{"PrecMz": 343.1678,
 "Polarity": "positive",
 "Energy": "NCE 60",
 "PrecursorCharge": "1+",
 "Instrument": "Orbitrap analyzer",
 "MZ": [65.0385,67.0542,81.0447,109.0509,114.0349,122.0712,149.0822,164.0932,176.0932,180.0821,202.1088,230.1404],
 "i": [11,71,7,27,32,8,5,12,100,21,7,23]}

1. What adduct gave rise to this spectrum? [M+H]+
2. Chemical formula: C17H19FN6O
3. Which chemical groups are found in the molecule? aniline nitrogen; pyridine; pyrrolidine; pyrimidine; aryl fluoride
4. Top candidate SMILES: Cc1nc2ncnn2c(N2CCC(COc3ccc(F)cn3)C2)c1C
